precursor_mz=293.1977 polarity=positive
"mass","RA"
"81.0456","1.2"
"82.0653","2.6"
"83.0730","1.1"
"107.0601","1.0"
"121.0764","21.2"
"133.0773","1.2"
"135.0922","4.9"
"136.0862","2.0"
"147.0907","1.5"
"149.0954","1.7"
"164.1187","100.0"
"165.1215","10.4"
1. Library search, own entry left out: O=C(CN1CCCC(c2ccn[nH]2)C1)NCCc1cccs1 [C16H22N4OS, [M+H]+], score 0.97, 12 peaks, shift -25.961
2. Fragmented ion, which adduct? [M+H]+
3. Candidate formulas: C15H24N4O2 (+1.7 ppm), C15H32OS2 (+3.3 ppm), C14H29ClN2O2 (-4.6 ppm), C14H28O6 (+6.3 ppm), C12H28N4O2S (-9.8 ppm); 10 CHNOPSFCl formulas within 10 ppm
4. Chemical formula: C15H24N4O2
5. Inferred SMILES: O=C(CN1CCCC(c2ccn[nH]2)C1)NCC1CCOC1
6. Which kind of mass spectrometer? Bruker timsTOF Pro 2
7. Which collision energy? 40 eV
8. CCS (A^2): 173.1
